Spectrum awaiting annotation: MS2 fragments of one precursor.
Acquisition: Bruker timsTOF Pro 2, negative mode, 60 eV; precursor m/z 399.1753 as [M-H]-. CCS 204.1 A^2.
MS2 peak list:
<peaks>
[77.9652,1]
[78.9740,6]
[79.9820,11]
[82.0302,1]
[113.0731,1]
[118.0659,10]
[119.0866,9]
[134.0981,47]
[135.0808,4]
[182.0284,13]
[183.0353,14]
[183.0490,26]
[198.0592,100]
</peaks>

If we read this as [M-H]-, the neutral should be 399.1753 + 1.0073 = 400.1826 Da.
My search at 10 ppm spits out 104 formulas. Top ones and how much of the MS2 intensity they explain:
C13H30FN6O3PS +1.0 ppm, 100%
C22H28N2O3S +1.3 ppm, 100%
C19H29FN2O4S -1.6 ppm, 94%
C18H27F2N4O2P -3.5 ppm, 94%
Tie-break: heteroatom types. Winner C22H28N2O3S (+1.3 ppm, RDBE 10); runner-up C13H30FN6O3PS needs more element kinds.
Interpreting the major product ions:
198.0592 C9H12NO2S-, loss of C13H15NO
183.0490 C9H11O2S-, loss of C13H16N2O
183.0353 C8H9NO2S-, loss of C14H18NO
182.0284 C8H8NO2S-, loss of C14H19NO
134.0981 C9H12N-, loss of C13H15NO3S
118.0659 C8H8N-, loss of C14H19NO3S
79.9820 H2NO2S-, loss of C22H25NO
Fragment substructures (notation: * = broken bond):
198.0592 *NS(=O)(=O)c1ccc(C(C)C)cc1
183.0490 *S(=O)(=O)c1ccc(C(C)C)cc1
134.0981 *CN(*)CCc1ccccc1
118.0659 *N(*)CCc1ccccc1
We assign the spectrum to N-{[5-oxo-1-(2-phenylethyl)pyrrolidin-3-yl]methyl}-4-(propan-2-yl)benzene-1-sulfonamide, formula C22H28N2O3S, SMILES CC(C)c1ccc(S(=O)(=O)NCC2CC(=O)N(CCc3ccccc3)C2)cc1.
Stereochemistry: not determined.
